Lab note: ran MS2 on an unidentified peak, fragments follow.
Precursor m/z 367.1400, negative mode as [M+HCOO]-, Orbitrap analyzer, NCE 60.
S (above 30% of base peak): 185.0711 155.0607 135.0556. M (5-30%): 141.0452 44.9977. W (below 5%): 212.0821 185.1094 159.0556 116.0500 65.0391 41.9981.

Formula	C18H18N4O2
Smiles	O=C(NCCn1cnc(C2CC2)cc1=O)c1ccc2cc[nH]c2c1
